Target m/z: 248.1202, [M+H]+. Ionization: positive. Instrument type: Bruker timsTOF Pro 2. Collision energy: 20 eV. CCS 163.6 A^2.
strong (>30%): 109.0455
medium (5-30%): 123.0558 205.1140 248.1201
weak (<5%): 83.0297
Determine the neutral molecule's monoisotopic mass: 247.1121
Provide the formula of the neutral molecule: C13H14FN3O
State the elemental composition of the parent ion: C13H15FN3O+
Q: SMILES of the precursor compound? CCn1cnc(C(=O)NCc2ccc(F)cc2)c1
